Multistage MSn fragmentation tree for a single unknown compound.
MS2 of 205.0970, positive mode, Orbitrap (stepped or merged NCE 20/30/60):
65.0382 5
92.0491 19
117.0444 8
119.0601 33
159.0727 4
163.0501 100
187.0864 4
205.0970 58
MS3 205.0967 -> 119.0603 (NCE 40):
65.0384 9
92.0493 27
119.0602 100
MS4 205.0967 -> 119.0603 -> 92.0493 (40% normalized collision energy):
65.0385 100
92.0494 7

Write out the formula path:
C11H13N2O2+ -(C4H6O2)-> C7H7N2+ -(CHN)-> C6H6N+
{"adduct": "[M+H]+", "formula": "C11H12N2O2", "smiles": "CC(C)n1cnc2cc(C(=O)O)ccc21"}
